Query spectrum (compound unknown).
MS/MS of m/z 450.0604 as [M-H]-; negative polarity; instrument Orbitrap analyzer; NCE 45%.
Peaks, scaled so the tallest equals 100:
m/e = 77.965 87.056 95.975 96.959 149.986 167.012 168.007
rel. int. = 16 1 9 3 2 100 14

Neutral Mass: 451.0677
Precursor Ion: C13H17ClN7O7S-
Fragments: 95.975 H2NO3S-, 77.965 NO2S-
Formula: C13H18ClN7O7S
Rdbe: 8
Class: Nucleosides, nucleotides, and analogues / Purine nucleosides
Groups: amide, alcohol, primary amine, aniline nitrogen, sulfonamide, imidazole, pyrimidine
Smiles: c12nc(Cl)nc(N)c1ncn2C1OC(COS(=O)(=O)NC(=O)C(C)N)C(O)C1O
Name: Ascamycin
